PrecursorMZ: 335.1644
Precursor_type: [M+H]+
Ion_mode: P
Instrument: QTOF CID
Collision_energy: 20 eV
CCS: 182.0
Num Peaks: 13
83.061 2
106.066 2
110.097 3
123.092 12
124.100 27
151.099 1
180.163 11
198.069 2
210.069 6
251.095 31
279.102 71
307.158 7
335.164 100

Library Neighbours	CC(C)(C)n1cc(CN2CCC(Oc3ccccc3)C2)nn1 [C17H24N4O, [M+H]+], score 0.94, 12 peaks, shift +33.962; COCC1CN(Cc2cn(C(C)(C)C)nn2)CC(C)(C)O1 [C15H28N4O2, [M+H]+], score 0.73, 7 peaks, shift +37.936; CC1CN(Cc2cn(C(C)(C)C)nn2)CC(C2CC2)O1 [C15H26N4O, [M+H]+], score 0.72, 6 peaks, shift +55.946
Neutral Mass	334.1560
Candidate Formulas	C13H24FN4O3P (+0.4 ppm), C9H25Cl2FN8 (+2.4 ppm), C17H23ClN4O (+3.2 ppm), C12H20F6N4 (-6.3 ppm), C10H19F5N6O (+9.2 ppm); 46 CHNOPSFCl formulas within 10 ppm
Formula	C17H23ClN4O
Fragments	279.102 C13H16ClN4O+; 210.069 C11H13ClNO+; 123.092 C7H11N2+
Groups	tertiary amine, benzene ring, pyrrolidine, aryl chloride
Smiles	CC(C)(C)n1cc(CN2CCC(Oc3ccccc3Cl)C2)nn1
